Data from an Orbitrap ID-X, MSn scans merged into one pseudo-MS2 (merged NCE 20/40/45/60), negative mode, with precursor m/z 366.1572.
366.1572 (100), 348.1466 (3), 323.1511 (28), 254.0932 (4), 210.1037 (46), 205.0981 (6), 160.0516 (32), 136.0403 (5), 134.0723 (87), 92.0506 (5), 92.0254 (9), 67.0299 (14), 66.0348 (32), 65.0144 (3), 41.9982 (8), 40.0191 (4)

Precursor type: [M-H]-
Provide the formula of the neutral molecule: C19H21N5O3
Key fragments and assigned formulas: 323.1511 C18H19N4O2-; 210.1037 C13H12N3-; 160.0516 C8H6N3O-; 134.0723 C7H8N3-; 66.0348 C4H4N-
Structure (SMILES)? Nc1nc(C2CC2)ncc1C(=O)Nc1cccc(C(=O)N2CCOCC2)c1
